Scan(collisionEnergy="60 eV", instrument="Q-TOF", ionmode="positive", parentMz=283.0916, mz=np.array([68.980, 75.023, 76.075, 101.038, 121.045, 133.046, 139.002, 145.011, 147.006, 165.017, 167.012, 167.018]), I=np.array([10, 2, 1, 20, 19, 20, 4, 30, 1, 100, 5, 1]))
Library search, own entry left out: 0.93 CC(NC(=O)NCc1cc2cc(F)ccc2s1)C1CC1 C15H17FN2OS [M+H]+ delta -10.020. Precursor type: [M+H]+. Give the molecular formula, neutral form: C13H15FN2O2S. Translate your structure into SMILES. CC(O)CNC(=O)NCc1cc2cc(F)ccc2s1.
